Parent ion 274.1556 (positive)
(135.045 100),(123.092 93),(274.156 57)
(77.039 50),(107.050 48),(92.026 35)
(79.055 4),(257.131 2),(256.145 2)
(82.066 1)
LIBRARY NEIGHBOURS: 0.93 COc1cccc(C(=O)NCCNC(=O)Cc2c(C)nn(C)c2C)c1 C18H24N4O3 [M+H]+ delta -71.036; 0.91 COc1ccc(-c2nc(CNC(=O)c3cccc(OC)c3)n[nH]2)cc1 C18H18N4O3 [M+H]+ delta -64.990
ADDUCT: [M+H]+
NEUTRAL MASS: 273.1477
CANDIDATE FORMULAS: C12H20FN3O3 (-2.0 ppm), C15H19N3O2 (+2.2 ppm), C12H23ClF3N (+4.4 ppm); 12 CHNOPSFCl formulas within 10 ppm
FORMULA: C15H19N3O2
FRAGMENTS: 135.045 C8H7O2+; 123.092 C7H11N2+; 77.039 C6H5+
SMILES: COc1cccc(C(=O)NCCc2cc(C)n(C)n2)c1
NAME: N-[2-(1,5-dimethyl-1H-pyrazol-3-yl)ethyl]-3-methoxybenzamide
INSTRUMENT: Bruker timsTOF Pro 2
COLLISION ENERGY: stepped 20/40/60 eV
CCS: 167.4
